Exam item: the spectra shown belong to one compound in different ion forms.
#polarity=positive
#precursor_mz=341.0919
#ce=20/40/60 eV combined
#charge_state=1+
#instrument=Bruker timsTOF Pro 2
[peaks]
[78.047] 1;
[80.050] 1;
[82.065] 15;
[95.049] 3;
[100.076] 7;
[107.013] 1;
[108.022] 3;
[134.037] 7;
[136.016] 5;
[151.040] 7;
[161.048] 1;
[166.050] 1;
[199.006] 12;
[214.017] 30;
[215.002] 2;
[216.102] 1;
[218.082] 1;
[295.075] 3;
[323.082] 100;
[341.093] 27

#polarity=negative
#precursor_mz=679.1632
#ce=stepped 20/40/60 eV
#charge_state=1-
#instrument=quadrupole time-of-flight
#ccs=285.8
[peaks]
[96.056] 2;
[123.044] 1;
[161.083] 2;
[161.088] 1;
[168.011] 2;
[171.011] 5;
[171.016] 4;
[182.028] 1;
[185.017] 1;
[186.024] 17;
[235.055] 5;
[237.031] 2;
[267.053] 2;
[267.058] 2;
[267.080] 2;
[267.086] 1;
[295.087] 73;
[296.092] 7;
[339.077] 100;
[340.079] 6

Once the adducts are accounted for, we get 340.0846 from 341.0919 as [M+H]+; 340.0852 from 679.1632 as [2M-H]-.
Question: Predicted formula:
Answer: C13H16N4O5S
Question: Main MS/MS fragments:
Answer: from the [M+H]+ precursor, 323.082 C13H15N4O4S+, 214.017 C8H8NO4S+, 199.006 C8H7O4S+, 151.040 C8H7O3+
Question: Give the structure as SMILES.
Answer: CCn1cc(CNS(=O)(=O)c2ccc(OC)c(C(=O)O)c2)nn1
